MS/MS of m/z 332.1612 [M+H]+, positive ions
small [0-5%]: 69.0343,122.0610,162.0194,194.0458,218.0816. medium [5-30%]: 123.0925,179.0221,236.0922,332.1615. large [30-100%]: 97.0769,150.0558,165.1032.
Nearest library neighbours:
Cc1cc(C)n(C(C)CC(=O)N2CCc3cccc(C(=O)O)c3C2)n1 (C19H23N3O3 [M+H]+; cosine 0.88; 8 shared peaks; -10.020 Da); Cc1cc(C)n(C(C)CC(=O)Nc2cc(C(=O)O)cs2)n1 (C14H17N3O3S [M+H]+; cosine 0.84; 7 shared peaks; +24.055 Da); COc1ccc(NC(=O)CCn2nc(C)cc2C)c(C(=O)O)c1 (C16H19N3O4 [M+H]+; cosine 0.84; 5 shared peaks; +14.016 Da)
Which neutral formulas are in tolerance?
C10H21N9O2S (+0.1 ppm), C17H27ClFNS (+0.7 ppm), C17H21N3O4 (+2.2 ppm); 44 CHNOPSFCl formulas within 10 ppm
Predicted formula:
C17H21N3O4
Annotate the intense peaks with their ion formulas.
165.1032 C9H13N2O+, 150.0558 C8H8NO2+, 97.0769 C5H9N2+
Proposed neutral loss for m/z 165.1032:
C8H9NO3
What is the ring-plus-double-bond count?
9
Annotated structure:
COc1cc(C(=O)O)ccc1NC(=O)CC(C)n1nc(C)cc1C
MS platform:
Bruker timsTOF Pro 2
CE:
20/40/60 eV combined
Collision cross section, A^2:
186.5
